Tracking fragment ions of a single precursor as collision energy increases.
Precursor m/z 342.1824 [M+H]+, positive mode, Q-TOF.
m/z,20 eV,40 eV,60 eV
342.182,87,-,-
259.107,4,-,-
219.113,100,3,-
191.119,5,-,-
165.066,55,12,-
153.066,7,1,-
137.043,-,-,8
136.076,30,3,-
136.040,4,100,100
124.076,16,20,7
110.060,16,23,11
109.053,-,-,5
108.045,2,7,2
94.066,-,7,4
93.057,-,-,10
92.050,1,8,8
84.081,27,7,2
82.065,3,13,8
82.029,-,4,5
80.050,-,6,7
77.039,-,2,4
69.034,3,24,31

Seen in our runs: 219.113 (C12H15N2O2+) tops the low-energy scan, 136.040 (C7H6NO2+) tops the high-energy scan.
formula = C19H23N3O3
smiles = COc1cccc(NC2CCN(C(=O)c3cc(C4CC4)on3)CC2)c1
